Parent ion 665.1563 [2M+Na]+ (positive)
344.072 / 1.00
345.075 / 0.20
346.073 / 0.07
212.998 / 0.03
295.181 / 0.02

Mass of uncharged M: 321.0835
Formula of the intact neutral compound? C16H16FNO3S
Instrument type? Bruker timsTOF Pro 2
CE: 40 eV
CCS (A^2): 244.0
